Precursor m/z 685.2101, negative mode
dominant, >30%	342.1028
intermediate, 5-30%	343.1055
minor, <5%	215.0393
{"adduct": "[2M-H]-", "formula": "C15H21NO6S", "fragments": "342.1028 C15H20NO6S-", "smiles": "COc1cc(C)c(S(=O)(=O)N2CCCCC2C(=O)O)cc1OC", "instrument": "Bruker timsTOF Pro 2", "collision_energy": "20 eV", "ccs": "244.5"}
